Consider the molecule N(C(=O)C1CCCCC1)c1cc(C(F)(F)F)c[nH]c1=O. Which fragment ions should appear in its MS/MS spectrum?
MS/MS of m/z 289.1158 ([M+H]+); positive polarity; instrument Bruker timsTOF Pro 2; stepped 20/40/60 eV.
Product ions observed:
{83.0855, 1.00} {111.0810, 0.12} {141.0262, 0.07} {179.0424, 0.21}
Ion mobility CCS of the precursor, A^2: 164.8
